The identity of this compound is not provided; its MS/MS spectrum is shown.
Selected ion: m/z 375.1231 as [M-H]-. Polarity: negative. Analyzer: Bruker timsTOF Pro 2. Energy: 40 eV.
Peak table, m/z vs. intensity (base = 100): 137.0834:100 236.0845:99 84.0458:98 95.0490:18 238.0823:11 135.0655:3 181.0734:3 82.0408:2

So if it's [M-H]-, the molecule itself is 375.1231 + 1.0073 = 376.1304 Da.
Formula: C18H21ClN4O3, +0.4 ppm, RDBE 10 (one of 125 candidates at 10 ppm).
Sub-formulas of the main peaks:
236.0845 C13H15ClNO-, loss of C5H5N3O2
137.0834 C6H9N4-, loss of C12H11ClO3
95.0490 C6H7O-, loss of C12H13ClN4O2
84.0458 C4H6NO-, loss of C14H14ClN3O2
The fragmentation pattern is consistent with Cc1nnc2n1CC(C(=O)O)N(C(=O)CC(C)Cc1ccc(Cl)cc1)C2, formula C18H21ClN4O3.
